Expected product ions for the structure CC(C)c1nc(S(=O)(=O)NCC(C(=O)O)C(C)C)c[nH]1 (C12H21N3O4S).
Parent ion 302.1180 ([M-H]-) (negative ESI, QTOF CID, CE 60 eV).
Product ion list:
mz;height;assignment
65.015;7;C3HN2-
77.966;100;NO2S-
79.958;26;O3S-
80.965;5;
93.046;2;C5H5N2-
94.054;12;C5H6N2-
107.977;6;
108.069;15;C6H8N2-
109.078;84;C6H9N2-
124.065;8;
155.015;3;
172.017;2;C5H6N3O2S-
188.050;6;C6H10N3O2S-
CCS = 165.3
